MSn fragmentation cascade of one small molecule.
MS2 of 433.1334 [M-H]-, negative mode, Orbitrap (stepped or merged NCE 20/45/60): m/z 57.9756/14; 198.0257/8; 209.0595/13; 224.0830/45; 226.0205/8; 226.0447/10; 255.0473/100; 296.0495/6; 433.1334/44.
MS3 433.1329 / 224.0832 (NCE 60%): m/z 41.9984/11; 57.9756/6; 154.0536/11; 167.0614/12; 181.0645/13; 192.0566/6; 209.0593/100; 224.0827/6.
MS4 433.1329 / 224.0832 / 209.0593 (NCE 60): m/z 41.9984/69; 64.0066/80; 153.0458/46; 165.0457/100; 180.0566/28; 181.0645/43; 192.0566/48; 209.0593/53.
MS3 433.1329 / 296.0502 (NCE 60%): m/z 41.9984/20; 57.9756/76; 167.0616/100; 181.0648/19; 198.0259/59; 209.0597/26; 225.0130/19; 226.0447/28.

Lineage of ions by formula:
C23H21N4O3S-, minus C10H11NO2S gives C13H10N3O-, minus CH3 gives C12H7N3O-
C23H21N4O3S-, minus C8H11NO gives C15H10N3O2S-
formula	C23H22N4O3S
smiles	COc1ccccc1CNC(=O)CSc1nc2c(-c3ccccc3)c[nH]c2c(=O)n1C
